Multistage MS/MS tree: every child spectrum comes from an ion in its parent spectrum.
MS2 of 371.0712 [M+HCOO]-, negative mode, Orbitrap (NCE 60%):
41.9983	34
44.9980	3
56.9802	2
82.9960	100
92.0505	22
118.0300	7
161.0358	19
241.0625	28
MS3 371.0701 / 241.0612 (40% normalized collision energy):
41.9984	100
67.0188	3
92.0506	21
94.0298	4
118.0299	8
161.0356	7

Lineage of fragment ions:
C18H15N2O5S-, minus C5H6O2S gives C13H9N2O3-
formula	C17H14N2O3S
smiles	c1ccsc1C(=O)Nc1cccc(C(=O)NCc2ccco2)c1
